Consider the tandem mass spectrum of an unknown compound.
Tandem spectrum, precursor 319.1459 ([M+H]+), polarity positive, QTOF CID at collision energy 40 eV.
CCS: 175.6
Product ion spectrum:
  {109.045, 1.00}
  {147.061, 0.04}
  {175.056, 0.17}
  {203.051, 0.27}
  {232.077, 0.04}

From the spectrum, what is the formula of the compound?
C17H19FN2O3
What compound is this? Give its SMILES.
O=C(NCc1ccc(F)cc1)c1occc1CN1CCOCC1
